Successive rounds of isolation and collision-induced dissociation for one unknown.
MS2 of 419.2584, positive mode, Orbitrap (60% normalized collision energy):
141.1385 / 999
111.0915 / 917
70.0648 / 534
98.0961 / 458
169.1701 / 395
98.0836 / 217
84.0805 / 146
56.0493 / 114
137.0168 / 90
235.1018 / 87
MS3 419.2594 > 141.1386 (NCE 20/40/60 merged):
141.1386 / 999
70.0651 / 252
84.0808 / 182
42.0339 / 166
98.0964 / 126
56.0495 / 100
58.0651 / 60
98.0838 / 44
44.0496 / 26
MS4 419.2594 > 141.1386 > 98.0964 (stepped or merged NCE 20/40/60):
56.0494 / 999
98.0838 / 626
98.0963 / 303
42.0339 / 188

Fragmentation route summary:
C21H35N6OS+ -(C13H18N4OS)-> C8H17N2+ -(C2H5N)-> C6H12N+
ADDUCT	[M+H]+
FORMULA	C21H34N6OS
SMILES	CC(C)N1CCN(CCCN2CCN(Cc3nc(-c4cccs4)no3)CC2)CC1
